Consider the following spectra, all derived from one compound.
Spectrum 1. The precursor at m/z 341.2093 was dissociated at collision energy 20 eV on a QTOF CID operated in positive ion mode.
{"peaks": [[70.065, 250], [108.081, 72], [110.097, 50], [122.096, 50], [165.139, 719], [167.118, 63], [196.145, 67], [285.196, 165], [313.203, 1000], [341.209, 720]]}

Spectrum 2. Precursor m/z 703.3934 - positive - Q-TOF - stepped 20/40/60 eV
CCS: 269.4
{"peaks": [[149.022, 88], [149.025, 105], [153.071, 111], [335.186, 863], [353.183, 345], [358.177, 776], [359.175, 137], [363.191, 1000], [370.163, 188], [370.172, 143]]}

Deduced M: 340.2020 from 341.2093 as [M+H]+; 340.2021 from 703.3934 as [2M+Na]+.
{"formula": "C18H24N6O", "fragments": "from the [2M+Na]+ precursor, 363.191 C18H24N6NaO+", "smiles": "c1(-c2ccc(C)cc2)nnn(CC(=O)N2CC3CN(C)CC3(C)C2)n1"}
